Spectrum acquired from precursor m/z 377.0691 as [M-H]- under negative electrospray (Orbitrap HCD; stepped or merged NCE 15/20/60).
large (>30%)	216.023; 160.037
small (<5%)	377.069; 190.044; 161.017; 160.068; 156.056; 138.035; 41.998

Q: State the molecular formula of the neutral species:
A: C17H13F3N4OS
Q: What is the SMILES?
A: O=C(NCc1nccnc1-c1ccsc1)Nc1ccc(C(F)(F)F)cc1
